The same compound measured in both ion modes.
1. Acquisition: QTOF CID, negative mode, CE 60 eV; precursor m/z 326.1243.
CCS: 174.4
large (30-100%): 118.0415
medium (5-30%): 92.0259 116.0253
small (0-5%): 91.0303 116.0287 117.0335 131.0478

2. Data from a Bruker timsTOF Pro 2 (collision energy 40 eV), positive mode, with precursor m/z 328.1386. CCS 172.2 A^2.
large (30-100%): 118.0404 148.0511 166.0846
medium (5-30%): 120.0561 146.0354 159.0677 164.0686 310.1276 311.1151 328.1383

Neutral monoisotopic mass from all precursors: 327.1316 from 326.1243 as [M-H]-; 327.1313 from 328.1386 as [M+H]+.
Formula: C14H16F3N5O
Fragments: from the [M+H]+ precursor, 310.1276 C14H15F3N5+, 166.0846 C7H11F3N+, 164.0686 C7H9F3N+, 148.0511 C7H6N3O+, 118.0404 C6H4N3+
Smiles: NCC1CN(C(=O)c2ncnc3[nH]ccc23)CCC1C(F)(F)F
